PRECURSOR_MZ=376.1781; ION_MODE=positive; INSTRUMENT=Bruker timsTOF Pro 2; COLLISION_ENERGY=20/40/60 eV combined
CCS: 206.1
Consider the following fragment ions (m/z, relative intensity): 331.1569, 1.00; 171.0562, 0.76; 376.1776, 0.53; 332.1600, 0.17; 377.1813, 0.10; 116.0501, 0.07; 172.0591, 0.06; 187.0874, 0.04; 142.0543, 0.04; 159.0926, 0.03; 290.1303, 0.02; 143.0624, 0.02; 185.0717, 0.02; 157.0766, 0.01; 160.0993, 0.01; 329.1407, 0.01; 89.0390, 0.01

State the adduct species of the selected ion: [M+H]+
Monoisotopic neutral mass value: 375.1695
Precursor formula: C21H22N5O2+
MS2 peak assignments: 331.1569 C20H19N4O+, 187.0874 C11H11N2O+, 171.0562 C10H7N2O+, 142.0543 C9H6N2+, 116.0501 C8H6N+
Which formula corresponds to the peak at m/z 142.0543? C9H6N2+
Which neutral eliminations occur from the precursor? CH3NO (formamide (or NH3 + CO)) to 331.1569
Which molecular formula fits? C21H21N5O2
What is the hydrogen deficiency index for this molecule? 14
Anyone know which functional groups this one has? amide, tertiary amine, benzene ring, pyrazole
Q: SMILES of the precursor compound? NC(=O)CN1CCc2ccc(NC(=O)c3ccn(-c4ccccc4)n3)cc2C1
